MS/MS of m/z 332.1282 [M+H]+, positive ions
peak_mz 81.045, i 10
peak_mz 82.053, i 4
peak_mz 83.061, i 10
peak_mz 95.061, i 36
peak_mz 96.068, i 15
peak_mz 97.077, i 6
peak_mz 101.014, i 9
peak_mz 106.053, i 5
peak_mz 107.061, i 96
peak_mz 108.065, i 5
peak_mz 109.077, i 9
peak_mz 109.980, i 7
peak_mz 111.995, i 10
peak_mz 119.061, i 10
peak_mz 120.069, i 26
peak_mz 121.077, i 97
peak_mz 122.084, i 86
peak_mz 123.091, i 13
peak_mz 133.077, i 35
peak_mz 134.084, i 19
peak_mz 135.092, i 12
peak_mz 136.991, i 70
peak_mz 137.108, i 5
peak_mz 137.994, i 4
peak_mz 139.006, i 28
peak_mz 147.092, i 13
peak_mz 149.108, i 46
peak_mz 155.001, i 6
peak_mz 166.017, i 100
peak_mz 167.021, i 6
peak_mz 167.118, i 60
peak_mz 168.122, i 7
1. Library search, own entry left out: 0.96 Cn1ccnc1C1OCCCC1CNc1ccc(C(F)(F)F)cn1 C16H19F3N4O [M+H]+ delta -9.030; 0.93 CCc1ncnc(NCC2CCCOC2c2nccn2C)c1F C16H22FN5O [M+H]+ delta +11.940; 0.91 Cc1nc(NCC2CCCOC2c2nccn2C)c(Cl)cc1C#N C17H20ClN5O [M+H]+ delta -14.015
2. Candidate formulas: C13H27ClFNOS2 (+0.8 ppm), C16H18ClN5O (+2.8 ppm), C10H20ClF2N5O3 (-4.1 ppm), C18H21NO3S (-9.9 ppm); 61 CHNOPSFCl formulas within 10 ppm
3. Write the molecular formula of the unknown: C16H18ClN5O
4. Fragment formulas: 167.118 C9H15N2O+; 166.017 C7H5ClN3+; 149.108 C9H13N2+; 136.991 C6H2ClN2+; 122.084 C7H10N2+; 121.077 C7H9N2+; 107.061 C6H7N2+; 95.061 C5H7N2+
5. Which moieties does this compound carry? nitrile; pyridine; imidazole; aryl chloride
6. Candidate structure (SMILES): Cn1ccnc1C1OCCCC1CNc1ccc(Cl)c(C#N)n1
7. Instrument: Bruker timsTOF Pro 2
8. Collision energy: 60 eV
9. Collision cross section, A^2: 173.0
